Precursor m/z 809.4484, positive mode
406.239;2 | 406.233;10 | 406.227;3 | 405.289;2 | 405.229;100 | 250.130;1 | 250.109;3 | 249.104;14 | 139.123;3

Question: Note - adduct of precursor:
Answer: [2M+H]+
Question: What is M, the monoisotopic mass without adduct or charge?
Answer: 404.2212
Question: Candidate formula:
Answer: C24H28N4O2
Question: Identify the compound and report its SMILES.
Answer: Cc1ccc(C)c(-n2cnc3cc(C(=O)N4CCCC(CCC(N)=O)C4)ccc32)c1
Question: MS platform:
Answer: Bruker timsTOF Pro 2
Question: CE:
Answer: 40 eV
Question: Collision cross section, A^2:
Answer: 286.1
